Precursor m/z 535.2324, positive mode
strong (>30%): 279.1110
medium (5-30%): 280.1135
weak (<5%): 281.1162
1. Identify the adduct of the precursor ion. [2M+Na]+
2. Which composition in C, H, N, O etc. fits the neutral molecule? C15H16N2O2
3. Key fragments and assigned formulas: 279.1110 C15H16N2NaO2+
4. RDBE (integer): 9
5. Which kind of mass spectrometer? Bruker timsTOF Pro 2
6. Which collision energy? 20 eV
7. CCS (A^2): 231.7
